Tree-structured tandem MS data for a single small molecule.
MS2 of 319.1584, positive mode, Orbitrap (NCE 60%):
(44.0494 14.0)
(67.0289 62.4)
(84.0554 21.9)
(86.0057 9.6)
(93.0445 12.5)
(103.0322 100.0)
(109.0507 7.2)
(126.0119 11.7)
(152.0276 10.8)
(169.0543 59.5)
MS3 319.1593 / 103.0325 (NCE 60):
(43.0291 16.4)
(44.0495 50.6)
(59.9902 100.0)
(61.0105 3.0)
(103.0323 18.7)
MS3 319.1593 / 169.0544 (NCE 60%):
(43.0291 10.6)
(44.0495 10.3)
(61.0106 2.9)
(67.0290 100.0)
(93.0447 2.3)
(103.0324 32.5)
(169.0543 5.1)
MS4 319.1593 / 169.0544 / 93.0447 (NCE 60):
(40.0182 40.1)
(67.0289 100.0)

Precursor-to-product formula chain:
C16H23N4OS+, minus C10H14O gives C6H9N4S+
Question: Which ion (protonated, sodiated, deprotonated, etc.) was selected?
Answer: [M+H]+
Question: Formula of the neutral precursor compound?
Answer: C16H22N4OS
Question: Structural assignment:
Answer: Cc1ccc(C(C)C)c(OCCSc2nc(N)cc(N)n2)c1
